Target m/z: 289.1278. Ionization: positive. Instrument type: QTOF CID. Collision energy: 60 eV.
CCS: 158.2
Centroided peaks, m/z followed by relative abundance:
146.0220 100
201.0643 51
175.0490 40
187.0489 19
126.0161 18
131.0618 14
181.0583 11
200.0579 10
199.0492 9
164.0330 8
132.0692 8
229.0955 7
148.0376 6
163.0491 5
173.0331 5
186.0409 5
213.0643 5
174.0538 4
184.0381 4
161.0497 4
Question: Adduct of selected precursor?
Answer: [M+H]+
Question: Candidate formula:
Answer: C12H15F3N4O
Question: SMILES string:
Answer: NC(=O)N1CCCC(Nc2ccc(C(F)(F)F)cn2)C1
